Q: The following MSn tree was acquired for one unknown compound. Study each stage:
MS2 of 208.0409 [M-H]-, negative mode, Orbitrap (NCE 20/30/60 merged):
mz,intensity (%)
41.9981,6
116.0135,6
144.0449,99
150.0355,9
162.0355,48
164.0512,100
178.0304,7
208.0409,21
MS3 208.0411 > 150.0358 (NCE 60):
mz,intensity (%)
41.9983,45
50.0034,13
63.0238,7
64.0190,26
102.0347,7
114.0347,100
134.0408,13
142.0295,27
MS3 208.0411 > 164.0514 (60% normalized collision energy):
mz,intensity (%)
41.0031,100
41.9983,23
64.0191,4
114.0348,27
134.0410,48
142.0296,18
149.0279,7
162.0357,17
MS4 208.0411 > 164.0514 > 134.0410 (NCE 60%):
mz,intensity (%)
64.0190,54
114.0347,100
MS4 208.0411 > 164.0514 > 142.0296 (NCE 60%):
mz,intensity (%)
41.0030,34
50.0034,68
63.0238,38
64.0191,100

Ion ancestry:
C10H7FNO3- -(C2H2O2)-> C8H5FNO-
C10H7FNO3- -(CO2)-> C9H7FNO- -(CH2O)-> C8H5FN-
C10H7FNO3- -(CO2)-> C9H7FNO- -(FH3)-> C9H4NO-
Composition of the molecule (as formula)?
C10H8FNO3
Any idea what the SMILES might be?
O=C1CCc2cc(C(=O)O)c(F)cc2N1
